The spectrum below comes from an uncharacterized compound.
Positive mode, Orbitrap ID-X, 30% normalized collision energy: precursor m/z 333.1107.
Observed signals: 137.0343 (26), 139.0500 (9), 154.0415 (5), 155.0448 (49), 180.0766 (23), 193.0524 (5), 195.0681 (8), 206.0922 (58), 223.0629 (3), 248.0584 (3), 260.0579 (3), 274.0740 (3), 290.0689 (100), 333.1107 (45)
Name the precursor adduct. [M+H]+
What's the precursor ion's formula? C16H18ClN4O2+
Q: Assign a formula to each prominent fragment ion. 290.0689 C14H13ClN3O2+; 206.0922 C10H12N3O2+; 137.0343 C6H5N2O2+
Looking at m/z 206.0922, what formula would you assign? C10H12N3O2+
Which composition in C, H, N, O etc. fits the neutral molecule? C16H17ClN4O2
Anyone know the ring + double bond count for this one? 10
Key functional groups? amide, aniline nitrogen, benzene ring, piperazine, aryl chloride
Give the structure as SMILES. c1cccc(Cl)c1N1CCN(C(=O)c2ccc(=O)n(C)n2)CC1
